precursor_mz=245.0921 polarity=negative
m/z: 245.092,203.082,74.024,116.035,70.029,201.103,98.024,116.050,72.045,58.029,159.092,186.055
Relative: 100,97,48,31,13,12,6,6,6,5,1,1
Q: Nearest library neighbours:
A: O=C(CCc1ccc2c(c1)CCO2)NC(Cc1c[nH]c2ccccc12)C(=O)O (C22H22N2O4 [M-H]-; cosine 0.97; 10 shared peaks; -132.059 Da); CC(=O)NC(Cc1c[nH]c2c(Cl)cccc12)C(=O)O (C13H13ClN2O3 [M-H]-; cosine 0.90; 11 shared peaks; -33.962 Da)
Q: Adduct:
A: [M-H]-
Q: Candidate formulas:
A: C7H15N6O2P (-0.1 ppm), C8H15ClN6O (-0.9 ppm), C13H17ClF2 (+2.8 ppm), C13H14N2O3 (-4.3 ppm); 8 CHNOPSFCl formulas within 5 ppm
Q: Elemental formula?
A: C13H14N2O3
Q: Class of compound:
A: Carboxylic acids and derivatives / Amino acids, peptides, and analogues
Q: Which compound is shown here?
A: N-Acetyl-DL-tryptophan
Q: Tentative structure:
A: C(Cc1c[nH]c2ccccc12)(NC(C)=O)C(=O)O
Q: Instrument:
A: Orbitrap ID-X
Q: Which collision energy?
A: 20% (normalized)
